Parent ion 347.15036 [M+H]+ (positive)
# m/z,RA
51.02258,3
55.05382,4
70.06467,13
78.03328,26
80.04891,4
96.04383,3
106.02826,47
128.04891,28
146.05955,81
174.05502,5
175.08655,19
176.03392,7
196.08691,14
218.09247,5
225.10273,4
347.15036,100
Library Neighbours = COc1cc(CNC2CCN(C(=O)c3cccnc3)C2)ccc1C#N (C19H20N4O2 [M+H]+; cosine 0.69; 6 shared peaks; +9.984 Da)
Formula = C20H18N4O2
Precursor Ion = C20H19N4O2+
Smiles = O=C(NC1CCN(C(=O)c2ccncc2)C1)c1ccc2ccccc2n1
Instrument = Orbitrap ID-X
Collision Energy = stepped or merged NCE 15/20/30/60
